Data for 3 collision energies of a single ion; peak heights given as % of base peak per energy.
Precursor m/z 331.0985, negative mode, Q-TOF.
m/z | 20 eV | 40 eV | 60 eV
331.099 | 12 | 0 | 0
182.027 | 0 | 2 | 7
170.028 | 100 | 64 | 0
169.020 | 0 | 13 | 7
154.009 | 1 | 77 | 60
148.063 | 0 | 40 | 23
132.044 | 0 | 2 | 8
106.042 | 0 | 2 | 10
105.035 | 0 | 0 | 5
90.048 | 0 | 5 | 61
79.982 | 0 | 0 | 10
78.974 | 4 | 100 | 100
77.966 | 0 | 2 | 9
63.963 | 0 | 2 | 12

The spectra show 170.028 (C7H8NO2S-) as the strongest signal at low energy, with 78.974 (HNO2S-) taking its place at high energy.
ADDUCT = [M-H]-
FRAGMENTS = 170.028 C7H8NO2S-, 148.063 C6H6N5-, 90.048 C7H6-, 79.982 H2NO2S-, 78.974 HNO2S-, 63.963 O2S-
FORMULA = C14H16N6O2S
SMILES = Cc1nc2ccc(NCCc3ccc(S(N)(=O)=O)cc3)nn2n1
